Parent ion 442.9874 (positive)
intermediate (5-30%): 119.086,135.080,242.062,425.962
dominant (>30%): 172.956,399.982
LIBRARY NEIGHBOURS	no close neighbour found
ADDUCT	[M+H]+
FORMULA	C17H12Cl2N2O6S
FRAGMENTS	425.962 C17H10Cl2NO6S+; 399.982 C16H12Cl2NO5S+; 172.956 C7H3Cl2O+
NEUTRAL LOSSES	H3N (ammonia) to 425.962; CHNO (isocyanic acid) to 399.982
SMILES	CS(=O)(=O)Oc1ccc2c(NC(N)=O)c(C(=O)c3ccc(Cl)cc3Cl)oc2c1
NAME	Lirimilast
INSTRUMENT	Orbitrap ID-X
COLLISION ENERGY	15% (normalized)
